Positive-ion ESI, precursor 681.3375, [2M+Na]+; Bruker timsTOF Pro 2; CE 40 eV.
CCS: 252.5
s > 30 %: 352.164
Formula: C18H23N3O3
Fragments: 352.164 C18H23N3NaO3+
